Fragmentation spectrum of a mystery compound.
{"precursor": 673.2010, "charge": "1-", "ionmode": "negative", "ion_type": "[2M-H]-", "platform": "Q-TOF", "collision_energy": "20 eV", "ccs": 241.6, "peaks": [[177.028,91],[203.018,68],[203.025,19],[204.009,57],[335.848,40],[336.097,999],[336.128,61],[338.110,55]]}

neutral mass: 337.1038
precursor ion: C32H27F6N6O4-
fragments: 336.097 C16H13F3N3O2-, 177.028 C6H4F3N2O-
formula: C16H14F3N3O2
rdbe: 10
groups: urea, benzene ring, pyridine, trifluoromethyl
smiles: O=C(NCC1Cc2ccccc21)Nc1cc(C(F)(F)F)c[nH]c1=O
